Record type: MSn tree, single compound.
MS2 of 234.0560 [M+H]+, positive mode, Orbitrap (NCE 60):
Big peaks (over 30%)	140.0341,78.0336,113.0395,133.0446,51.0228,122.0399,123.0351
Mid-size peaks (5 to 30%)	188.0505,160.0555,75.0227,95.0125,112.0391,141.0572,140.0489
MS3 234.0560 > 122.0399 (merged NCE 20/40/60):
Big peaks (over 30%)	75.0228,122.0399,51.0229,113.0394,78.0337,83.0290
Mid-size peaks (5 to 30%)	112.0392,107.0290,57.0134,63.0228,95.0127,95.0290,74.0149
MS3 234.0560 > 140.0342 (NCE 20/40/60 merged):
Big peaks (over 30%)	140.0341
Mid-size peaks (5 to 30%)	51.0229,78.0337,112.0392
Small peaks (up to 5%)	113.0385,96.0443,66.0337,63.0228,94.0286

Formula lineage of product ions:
C12H9FNO3+ -(C6H3F)-> C6H6NO3+
1. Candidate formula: C12H8FNO3
2. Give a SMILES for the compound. O=C(O)c1ccc(=O)n(-c2cccc(F)c2)c1
